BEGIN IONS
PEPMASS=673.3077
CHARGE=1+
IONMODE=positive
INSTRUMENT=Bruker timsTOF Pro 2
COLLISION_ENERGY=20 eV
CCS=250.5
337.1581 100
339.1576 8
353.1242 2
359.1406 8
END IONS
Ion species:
[2M+H]+
Formula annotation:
C17H24N2O3S
Calculated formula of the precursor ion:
C34H49N4O6S2+
What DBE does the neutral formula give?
7
